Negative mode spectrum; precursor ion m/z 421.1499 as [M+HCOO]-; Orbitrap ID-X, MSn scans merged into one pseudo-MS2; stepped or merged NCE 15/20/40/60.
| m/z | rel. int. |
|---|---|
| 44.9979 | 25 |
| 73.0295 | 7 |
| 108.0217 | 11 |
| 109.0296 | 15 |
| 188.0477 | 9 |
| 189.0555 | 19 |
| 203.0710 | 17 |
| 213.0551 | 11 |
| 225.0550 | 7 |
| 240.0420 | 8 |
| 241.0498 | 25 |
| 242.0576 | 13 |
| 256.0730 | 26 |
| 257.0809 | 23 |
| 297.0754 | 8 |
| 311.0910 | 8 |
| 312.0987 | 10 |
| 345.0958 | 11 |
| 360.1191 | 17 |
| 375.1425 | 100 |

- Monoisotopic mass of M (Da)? 376.1522
- what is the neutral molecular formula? C20H24O7
- Determine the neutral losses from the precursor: CH2O2 (formic acid from the adduct) to 375.1425
- Natural-product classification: Shikimates and Phenylpropanoids > Lignans > Arylnaphthalene and aryltetralin lignans
- Structural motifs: phenol, alcohol, methoxy, benzene ring
- Identify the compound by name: Cycloolivil
- Structure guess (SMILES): COc1cc(C2c3cc(O)c(OC)cc3CC(O)(CO)C2CO)ccc1O
- What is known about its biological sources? Cerbera manghas, Olea capensis, Stereospermum kunthianum, Olea europaea and 9 more
